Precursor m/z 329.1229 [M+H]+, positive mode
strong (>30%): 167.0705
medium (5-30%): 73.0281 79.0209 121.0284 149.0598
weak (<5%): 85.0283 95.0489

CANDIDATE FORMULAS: C15H20O8 (-0.6 ppm), C11H16F4N4O3 (-0.7 ppm), C15H19F2N2O2P (+1.2 ppm), C12H26ClN2O2PS (+4.6 ppm); 33 CHNOPSFCl formulas within 5 ppm
FORMULA: C15H20O8
NEUTRAL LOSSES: C6H10O5 (an anhydrohexose) to 167.0705, C6H12O6 (a hexose) to 149.0598
RDBE: 6
SMILES: O=C(CCOC1OC(CO)C(O)C(O)C1O)c1ccc(O)cc1
MAIN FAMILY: Pinaceae
INSTRUMENT: Orbitrap ID-X
COLLISION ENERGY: NCE 20%
